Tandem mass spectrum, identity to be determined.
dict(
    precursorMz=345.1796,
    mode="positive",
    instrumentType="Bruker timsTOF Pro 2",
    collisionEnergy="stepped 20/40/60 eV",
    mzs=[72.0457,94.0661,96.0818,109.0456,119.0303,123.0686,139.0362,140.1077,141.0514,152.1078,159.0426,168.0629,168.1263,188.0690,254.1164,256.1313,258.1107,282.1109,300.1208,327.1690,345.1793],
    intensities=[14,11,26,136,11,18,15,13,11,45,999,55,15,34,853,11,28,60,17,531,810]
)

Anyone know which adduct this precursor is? [M+H]+. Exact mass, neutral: 344.1712. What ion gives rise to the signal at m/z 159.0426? C8H6F3+. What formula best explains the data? C17H23F3N2O2. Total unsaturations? 6. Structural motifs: amide; alcohol; tertiary amine; benzene ring; piperidine; trifluoromethyl. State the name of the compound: 2-(3-hydroxy-1-{[2-(trifluoromethyl)phenyl]methyl}piperidin-3-yl)-N,N-dimethylacetamide. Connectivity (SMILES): CN(C)C(=O)CC1(O)CCCN(Cc2ccccc2C(F)(F)F)C1.
